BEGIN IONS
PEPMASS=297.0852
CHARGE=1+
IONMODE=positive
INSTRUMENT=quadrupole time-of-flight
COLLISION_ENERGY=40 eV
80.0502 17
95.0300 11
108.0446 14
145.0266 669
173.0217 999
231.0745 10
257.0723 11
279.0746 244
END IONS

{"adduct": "[M+H]+", "formula": "C14H11F3N2O2", "smiles": "Cn1cccc(NC(=O)c2ccccc2C(F)(F)F)c1=O"}
